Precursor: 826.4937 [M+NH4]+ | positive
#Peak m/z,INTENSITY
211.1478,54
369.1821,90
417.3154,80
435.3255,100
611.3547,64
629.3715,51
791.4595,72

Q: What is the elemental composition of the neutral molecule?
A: C43H68O14
Q: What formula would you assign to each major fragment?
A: 791.4595 C43H67O13+; 435.3255 C30H43O2+; 211.1478 C16H19+
Q: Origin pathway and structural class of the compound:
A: Terpenoids > Triterpenoids
Q: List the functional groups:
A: carboxylic acid; ester; alcohol; glycoside
Q: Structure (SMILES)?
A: CCC(C)C(=O)OC1C(O)C2(COC(C)=O)C(O)CC3(C)C(=CCC4C5(C)CCC(OC6OC(C(=O)O)C(O)C(O)C6O)C(C)(CO)C5CCC43C)C2CC1(C)C
Q: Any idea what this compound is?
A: Gymnemic acid II
Q: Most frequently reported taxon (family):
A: Apocynaceae
Q: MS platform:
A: Orbitrap ID-X
Q: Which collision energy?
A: NCE 15
